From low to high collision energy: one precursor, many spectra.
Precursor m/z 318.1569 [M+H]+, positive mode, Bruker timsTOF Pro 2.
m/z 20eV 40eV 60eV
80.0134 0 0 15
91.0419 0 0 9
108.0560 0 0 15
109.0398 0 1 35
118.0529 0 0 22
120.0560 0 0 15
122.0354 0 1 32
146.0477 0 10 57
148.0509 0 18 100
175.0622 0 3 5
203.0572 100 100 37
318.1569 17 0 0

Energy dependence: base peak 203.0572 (C9H7N4O2+) at low CE -> 148.0509 (C7H6N3O+) at high CE.
1. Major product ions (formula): 203.0572 C9H7N4O2+, 148.0509 C7H6N3O+, 122.0354 C5H4N3O+, 120.0560 C6H6N3+, 109.0398 C5H5N2O+, 108.0560 C5H6N3+, 80.0134 C4H2NO+
2. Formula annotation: C15H19N5O3
3. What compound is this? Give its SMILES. CCC1CN(C(=O)c2cnn(-c3ccc(=O)[nH]n3)c2C)CCO1
